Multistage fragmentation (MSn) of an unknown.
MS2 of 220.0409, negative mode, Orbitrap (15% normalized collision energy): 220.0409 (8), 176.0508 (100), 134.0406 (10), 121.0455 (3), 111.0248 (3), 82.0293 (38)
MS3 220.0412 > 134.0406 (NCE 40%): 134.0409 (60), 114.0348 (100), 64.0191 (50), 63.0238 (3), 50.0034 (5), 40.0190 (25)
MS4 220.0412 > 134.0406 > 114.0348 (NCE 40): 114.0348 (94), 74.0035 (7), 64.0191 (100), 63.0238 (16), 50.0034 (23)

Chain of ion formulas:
C11H7FNO3- -(C3H2O3)-> C8H5FN- -(FH)-> C8H4N-
Q: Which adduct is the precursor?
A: [M-H]-
Q: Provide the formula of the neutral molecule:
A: C11H8FNO3
Q: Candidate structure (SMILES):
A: C(=O)(O)c1c(-c2ccc(F)cc2)noc1C
